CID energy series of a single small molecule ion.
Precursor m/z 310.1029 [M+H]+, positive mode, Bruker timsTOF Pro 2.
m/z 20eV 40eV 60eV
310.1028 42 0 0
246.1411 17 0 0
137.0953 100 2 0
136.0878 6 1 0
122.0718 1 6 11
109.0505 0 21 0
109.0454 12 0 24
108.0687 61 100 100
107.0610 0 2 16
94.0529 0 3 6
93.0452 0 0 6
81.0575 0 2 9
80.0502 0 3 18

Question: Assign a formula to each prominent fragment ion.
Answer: 122.0718 C6H8N3+, 109.0454 C7H6F+, 108.0687 C6H8N2+
Question: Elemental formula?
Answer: C14H16FN3O2S
Question: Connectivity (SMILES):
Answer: CN(C)c1ncccc1NS(=O)(=O)Cc1ccccc1F
